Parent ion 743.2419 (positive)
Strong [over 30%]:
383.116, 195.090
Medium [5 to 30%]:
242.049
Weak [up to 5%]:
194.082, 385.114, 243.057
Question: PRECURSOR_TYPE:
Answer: [2M+Na]+
Question: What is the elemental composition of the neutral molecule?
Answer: C17H20N4O3S
Question: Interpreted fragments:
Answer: 195.090 C11H12N2Na+
Question: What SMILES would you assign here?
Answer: CCCc1nc(CS(=O)(=O)c2nccn2-c2cc(C)cc(C)c2)no1
Question: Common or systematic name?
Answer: 3-({[1-(3,5-dimethylphenyl)-1H-imidazol-2-yl]sulfonyl}methyl)-5-propyl-1,2,4-oxadiazole
Question: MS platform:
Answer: Bruker timsTOF Pro 2
Question: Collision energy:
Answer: 60 eV
Question: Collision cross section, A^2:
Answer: 270.3
